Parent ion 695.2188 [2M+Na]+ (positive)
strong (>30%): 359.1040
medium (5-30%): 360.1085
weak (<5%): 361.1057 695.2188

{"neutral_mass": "336.1144", "formula": "C16H20N2O4S", "precursor_ion": "C32H40N4NaO8S2+", "instrument": "Bruker timsTOF Pro 2", "collision_energy": "stepped 20/40/60 eV", "ccs": "245.4"}
